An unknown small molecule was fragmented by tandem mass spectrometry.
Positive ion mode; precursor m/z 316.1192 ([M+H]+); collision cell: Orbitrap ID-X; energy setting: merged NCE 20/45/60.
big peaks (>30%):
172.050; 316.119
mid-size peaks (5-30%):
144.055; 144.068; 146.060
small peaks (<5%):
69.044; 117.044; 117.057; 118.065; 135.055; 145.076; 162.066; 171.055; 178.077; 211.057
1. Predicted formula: C18H13N5O
2. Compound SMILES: O=C(Nc1cccc2ncccc12)c1ccc(-n2cccn2)nc1
